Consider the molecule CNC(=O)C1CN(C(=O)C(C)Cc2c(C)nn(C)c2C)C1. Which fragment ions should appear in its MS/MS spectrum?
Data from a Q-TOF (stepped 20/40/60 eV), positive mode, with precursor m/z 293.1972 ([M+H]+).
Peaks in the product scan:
over 30%:
123.0926 [C7H11N2+]; 293.1975 [C15H25N4O2+]
5 to 30%:
115.0876 [C5H11N2O+]; 179.1190 [C10H15N2O+]
up to 5%:
151.1240 [C9H15N2+]
